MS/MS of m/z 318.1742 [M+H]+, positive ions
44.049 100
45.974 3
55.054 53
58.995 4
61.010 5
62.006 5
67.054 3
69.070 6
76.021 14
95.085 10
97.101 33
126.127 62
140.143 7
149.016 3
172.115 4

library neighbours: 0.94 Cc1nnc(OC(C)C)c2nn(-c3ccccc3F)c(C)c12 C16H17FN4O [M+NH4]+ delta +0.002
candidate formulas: C14H25FN3O2P (+0.3 ppm), C16H23N5S (-1.6 ppm), C13H21F2N5O2 (+1.9 ppm), C18H24ClN3 (+3.3 ppm), C12H26ClF2N3O2 (-3.9 ppm); 11 CHNOPSFCl formulas within 5 ppm
formula: C16H23N5S
precursor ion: C16H24N5S+
smiles: c1ccc(-n2nnnc2SCCNCC2CCCCC2)cc1
instrument: Orbitrap ID-X
collision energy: 60% (normalized)
